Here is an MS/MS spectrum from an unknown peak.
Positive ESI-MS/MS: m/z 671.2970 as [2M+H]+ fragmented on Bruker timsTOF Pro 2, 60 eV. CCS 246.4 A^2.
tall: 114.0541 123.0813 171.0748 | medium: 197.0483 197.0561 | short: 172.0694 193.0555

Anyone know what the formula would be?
C14H20F3N3O3
Canonical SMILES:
Cc1cc(C(C)NC(=O)NCC(=O)N(C)CC(F)(F)F)c(C)o1
